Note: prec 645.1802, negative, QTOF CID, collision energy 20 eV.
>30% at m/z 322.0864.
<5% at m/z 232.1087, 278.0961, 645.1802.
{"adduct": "[2M-H]-", "formula": "C14H17N3O4S", "fragments": "322.0864 C14H16N3O4S-", "rdbe": "8"}
